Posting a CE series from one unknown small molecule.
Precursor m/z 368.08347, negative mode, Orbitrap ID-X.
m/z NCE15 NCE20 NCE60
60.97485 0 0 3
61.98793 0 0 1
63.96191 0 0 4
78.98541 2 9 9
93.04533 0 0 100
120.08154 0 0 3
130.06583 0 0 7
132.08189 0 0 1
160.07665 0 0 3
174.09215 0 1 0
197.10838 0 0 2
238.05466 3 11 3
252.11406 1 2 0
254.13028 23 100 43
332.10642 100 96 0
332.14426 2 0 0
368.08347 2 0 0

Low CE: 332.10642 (C16H18N3O3S-) most intense. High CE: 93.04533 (C5H5N2-) most intense.
Q: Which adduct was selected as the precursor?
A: [M+Cl]-
Q: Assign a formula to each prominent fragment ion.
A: 332.10642 C16H18N3O3S-; 254.13028 C15H16N3O-; 238.05466 C11H12NO3S-; 93.04533 C5H5N2-
Q: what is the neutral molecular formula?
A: C16H19N3O3S
Q: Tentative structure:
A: C(=O)(CN(c1cc(C)ccc1C)S(C)(=O)=O)Nc1cccnc1
